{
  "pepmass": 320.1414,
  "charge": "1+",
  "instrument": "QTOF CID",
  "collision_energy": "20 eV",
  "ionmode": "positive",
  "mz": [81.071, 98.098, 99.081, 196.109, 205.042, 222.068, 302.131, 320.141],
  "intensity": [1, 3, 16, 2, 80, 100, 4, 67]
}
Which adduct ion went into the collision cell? [M+H]+. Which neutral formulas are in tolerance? C16H18FN3O3 (+2.8 ppm), C11H24F2NO5P (-5.9 ppm), C9H21N9S2 (-6.3 ppm), C11H18F5N3O2 (+6.9 ppm), C11H16F3N7O (-8.5 ppm); 45 CHNOPSFCl formulas within 10 ppm. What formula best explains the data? C16H18FN3O3. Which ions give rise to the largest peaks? 222.068 C10H9FN3O2+, 205.042 C10H6FN2O2+, 99.081 C6H11O+. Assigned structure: CC1(CNC(=O)c2nn(-c3ccccc3F)cc2O)CCCO1.
